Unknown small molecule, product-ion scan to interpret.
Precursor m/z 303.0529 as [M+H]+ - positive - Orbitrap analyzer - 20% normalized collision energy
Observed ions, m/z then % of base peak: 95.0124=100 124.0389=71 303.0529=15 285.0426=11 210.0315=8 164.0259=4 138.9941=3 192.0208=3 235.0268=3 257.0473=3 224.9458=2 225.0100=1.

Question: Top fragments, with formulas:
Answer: 285.0426 C15H10ClN2O2+; 124.0389 C6H6NO2+; 95.0124 C5H3O2+
Question: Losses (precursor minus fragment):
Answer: H2O (water) to 285.0426
Question: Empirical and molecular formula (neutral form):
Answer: C15H11ClN2O3
Question: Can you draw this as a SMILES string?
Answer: C(=O)(NCc1cc(-c2ccc(Cl)cc2)on1)c1ccco1
